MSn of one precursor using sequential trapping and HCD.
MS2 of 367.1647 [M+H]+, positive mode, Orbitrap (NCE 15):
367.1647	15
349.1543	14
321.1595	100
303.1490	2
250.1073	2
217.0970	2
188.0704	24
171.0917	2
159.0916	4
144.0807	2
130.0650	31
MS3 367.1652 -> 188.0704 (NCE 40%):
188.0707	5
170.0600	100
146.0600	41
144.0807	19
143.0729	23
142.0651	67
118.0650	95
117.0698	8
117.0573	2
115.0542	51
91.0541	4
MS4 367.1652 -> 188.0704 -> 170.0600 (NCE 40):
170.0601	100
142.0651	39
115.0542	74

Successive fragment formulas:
C21H23N2O4+ -(C10H13NO2)-> C11H10NO2+ -(H2O)-> C11H8NO+
1. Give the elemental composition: C21H22N2O4
2. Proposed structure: Cc1ccc(C)c(OCC(=O)NC(Cc2c[nH]c3ccccc23)C(=O)O)c1
